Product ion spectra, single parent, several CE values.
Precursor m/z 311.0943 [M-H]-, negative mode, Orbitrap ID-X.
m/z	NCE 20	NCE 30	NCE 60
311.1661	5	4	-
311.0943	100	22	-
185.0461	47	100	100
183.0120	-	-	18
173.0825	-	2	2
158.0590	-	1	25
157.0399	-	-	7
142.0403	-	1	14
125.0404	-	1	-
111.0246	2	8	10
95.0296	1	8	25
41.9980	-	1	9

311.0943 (C16H12FN4O2-) dominates at low energy and 185.0461 (C9H5N4O-) at high energy.
Question: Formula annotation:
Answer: C16H13FN4O2
Question: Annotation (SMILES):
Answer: COc1ccc(F)cc1C(=O)Nc1cccc(-c2ncn[nH]2)c1
